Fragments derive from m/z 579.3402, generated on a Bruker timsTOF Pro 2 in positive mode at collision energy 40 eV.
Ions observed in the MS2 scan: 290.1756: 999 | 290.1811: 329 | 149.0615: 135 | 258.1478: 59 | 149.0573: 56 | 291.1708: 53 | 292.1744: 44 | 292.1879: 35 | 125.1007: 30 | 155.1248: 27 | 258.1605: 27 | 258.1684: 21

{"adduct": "[2M+H]+", "formula": "C17H23NO3", "groups": "ester, amide, methoxy, benzene ring", "smiles": "COC(=O)c1ccc(CNC(=O)CC2CCCCC2)cc1"}
